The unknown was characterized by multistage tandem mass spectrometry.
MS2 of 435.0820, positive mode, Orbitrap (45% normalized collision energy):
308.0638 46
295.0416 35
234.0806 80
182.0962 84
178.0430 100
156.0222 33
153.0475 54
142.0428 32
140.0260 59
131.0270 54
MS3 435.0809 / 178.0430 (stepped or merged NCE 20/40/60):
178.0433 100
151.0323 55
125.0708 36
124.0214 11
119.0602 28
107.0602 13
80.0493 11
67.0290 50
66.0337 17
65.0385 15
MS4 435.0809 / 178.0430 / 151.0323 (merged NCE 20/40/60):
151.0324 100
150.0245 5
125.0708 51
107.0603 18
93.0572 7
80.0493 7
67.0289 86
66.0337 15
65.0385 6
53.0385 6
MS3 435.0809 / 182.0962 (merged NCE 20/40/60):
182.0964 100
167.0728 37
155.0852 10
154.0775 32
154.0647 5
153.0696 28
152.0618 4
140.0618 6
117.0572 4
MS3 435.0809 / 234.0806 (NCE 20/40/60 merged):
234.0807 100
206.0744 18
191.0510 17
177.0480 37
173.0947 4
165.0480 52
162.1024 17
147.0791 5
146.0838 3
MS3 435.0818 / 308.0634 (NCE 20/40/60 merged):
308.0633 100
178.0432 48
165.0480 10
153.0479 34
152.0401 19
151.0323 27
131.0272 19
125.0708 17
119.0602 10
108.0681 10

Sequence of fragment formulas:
C18H20ClN6OS2+, minus C8H8ClNOS gives C10H12N5S+
C18H20ClN6OS2+, minus C6H6ClN gives C12H14N5OS2+
{"adduct": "[M+H]+", "formula": "C18H19ClN6OS2", "smiles": "Cc1cc(C)nc(SCc2nnc(SCC(=O)Nc3cccc(Cl)c3)n2C)n1"}
